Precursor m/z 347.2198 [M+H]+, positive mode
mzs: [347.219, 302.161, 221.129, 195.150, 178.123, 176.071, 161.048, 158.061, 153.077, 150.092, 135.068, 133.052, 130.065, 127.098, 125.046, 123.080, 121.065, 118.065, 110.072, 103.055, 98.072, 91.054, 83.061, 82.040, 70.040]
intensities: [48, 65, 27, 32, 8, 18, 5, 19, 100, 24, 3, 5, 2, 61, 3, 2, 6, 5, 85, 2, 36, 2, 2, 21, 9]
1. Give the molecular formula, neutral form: C17H26N6O2
2. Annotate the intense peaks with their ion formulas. 302.161 C15H20N5O2+, 221.129 C12H17N2O2+, 195.150 C11H19N2O+, 153.077 C6H9N4O+, 150.092 C9H12NO+, 127.098 C5H11N4+, 110.072 C5H8N3+, 98.072 C4H8N3+
3. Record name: 1-[2-(dimethylamino)-2-(3-methoxyphenyl)ethyl]-3-[(4-ethyl-4H-1,2,4-triazol-3-yl)methyl]urea
4. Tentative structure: CCn1cnnc1CNC(=O)NCC(c1cccc(OC)c1)N(C)C
5. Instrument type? Bruker timsTOF Pro 2
6. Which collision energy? 20/40/60 eV combined
7. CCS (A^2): 180.6
